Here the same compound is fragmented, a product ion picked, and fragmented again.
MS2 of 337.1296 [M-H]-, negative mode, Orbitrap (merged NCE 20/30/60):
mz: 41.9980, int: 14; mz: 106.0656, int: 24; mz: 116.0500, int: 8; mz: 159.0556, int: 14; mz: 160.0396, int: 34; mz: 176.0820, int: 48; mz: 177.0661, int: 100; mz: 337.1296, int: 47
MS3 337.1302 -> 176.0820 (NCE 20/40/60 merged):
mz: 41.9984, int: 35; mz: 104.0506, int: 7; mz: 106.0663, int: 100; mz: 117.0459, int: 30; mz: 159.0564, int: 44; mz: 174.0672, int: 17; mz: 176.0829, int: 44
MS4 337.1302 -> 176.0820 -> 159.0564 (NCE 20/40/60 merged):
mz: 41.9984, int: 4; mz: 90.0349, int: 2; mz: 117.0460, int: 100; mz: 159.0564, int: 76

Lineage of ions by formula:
C18H17N4O3- -(C9H7NO2)-> C9H10N3O- -(H3N)-> C9H7N2O-
Formula	C18H18N4O3
Smiles	c1ccccc1C(=O)NCC(=O)NN=Cc1ccc(NC(C)=O)cc1
